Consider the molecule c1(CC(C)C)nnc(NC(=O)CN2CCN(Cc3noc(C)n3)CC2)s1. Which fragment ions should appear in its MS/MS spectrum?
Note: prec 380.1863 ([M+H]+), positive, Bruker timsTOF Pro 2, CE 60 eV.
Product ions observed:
m/z 70.066, intensità 3 [C4H8N+]
m/z 80.050, intensità 2 [C5H6N+]
m/z 82.066, intensità 27 [C5H8N+]
m/z 83.061, intensità 31 [C4H7N2+]
m/z 84.082, intensità 3 [C5H10N+]
m/z 95.061, intensità 5 [C5H7N2+]
m/z 96.069, intensità 10 [C5H8N2+]
m/z 97.077, intensità 12 [C5H9N2+]
m/z 98.085, intensità 99 [C5H10N2+]
m/z 110.072, intensità 5 [C5H8N3+]
m/z 111.093, intensità 100 [C6H11N2+]
m/z 138.090, intensità 3
m/z 152.082, intensità 5 [C7H10N3O+]
m/z 153.114, intensità 7 [C7H13N4+]
m/z 158.076, intensità 2 [C6H12N3S+]
m/z 177.115, intensità 3 [C9H13N4+]
m/z 195.125, intensità 3 [C9H15N4O+]
